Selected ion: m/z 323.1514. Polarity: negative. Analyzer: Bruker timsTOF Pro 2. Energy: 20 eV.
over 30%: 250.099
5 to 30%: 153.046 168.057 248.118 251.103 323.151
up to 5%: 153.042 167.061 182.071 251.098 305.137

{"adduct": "[M-H]-", "neutral_mass": "324.1586", "formula": "C18H20N4O2", "smiles": "CNC(=O)CC1(O)CCCN(c2c(C#N)cnc3ccccc23)C1"}
